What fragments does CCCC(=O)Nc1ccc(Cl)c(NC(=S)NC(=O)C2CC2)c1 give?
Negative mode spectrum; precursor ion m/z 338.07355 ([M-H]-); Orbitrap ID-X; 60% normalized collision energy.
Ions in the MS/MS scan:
41.99799 <7>
57.97509 <99>
84.04485 <13>
109.04011 <40>
141.02173 <10>
165.00899 <6>
166.01686 <20>
166.97186 <9>
182.97790 <100>
191.99602 <55>
234.04300 <6>
236.05859 <40>
253.02000 <23>
